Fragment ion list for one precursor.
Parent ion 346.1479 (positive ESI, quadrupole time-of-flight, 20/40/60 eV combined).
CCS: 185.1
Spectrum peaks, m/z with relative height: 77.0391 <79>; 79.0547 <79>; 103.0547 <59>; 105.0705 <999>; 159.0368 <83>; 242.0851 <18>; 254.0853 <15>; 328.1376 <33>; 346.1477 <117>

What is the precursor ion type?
[M+H]+
Calculate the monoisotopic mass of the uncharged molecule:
345.1401
Can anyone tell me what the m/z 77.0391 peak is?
C6H5+
Proposed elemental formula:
C17H17F2N5O
Rings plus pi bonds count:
11
Functional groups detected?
amide; benzene ring; pyrazole
Structural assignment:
Cc1ccc(Cn2nccc2NC(=O)c2ccn(CC(F)F)n2)cc1
